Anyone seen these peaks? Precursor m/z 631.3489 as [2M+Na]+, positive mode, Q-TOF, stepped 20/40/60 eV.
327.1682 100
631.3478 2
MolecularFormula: C17H24N2O3. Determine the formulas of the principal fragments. 327.1682 C17H24N2NaO3+. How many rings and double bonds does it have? 7.
